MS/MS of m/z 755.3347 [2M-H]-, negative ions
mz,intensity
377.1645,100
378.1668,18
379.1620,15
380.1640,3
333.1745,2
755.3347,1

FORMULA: C20H27ClN2O3
SMILES: C1(C(=O)O)CCC(C(=O)NC(c2cccc(Cl)c2)C2CCCCC2)CN1
INSTRUMENT: Bruker timsTOF Pro 2
COLLISION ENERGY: 20/40/60 eV combined
CCS: 275.8
